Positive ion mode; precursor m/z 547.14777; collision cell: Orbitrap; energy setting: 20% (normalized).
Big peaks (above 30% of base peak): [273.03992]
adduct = [M+H]+
formula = C25H22ClF3N6O3
class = Amino acids, peptides, and analogues
smiles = Cc1ccn(-c2cc(Cl)ccc2C(Oc2cc(-c3ccc(CC(N)C(=O)O)cc3)nc(N)n2)C(F)(F)F)n1
name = Telotristat
